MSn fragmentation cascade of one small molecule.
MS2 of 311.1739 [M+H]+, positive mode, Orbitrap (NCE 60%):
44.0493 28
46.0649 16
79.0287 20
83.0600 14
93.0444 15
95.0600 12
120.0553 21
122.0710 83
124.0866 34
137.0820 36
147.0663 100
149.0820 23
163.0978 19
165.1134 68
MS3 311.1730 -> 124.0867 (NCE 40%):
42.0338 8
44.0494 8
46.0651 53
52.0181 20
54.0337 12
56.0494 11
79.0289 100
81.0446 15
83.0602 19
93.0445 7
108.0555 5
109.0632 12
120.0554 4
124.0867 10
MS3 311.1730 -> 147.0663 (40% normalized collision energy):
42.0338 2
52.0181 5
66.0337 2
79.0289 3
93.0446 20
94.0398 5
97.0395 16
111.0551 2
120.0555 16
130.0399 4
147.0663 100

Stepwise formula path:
C15H19N8+ -(C9H9N5)-> C6H10N3+
C15H19N8+ -(C8H12N4)-> C7H7N4+
FORMULA: C15H18N8
SMILES: CN(C)c1ccc(N2CCN(c3nccnc3C#N)CC2)nn1
NAME: 3-{4-[6-(dimethylamino)pyridazin-3-yl]piperazin-1-yl}pyrazine-2-carbonitrile
